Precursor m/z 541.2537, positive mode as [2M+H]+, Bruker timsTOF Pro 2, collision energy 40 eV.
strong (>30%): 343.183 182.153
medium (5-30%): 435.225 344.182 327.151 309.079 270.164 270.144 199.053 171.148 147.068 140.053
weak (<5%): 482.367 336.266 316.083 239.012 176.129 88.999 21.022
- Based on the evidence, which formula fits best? C13H14N6O
- Major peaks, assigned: 147.068 C7H7N4+
- Tentative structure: Cn1cnc2cc(C(=O)NCCn3ccnc3)cnc21
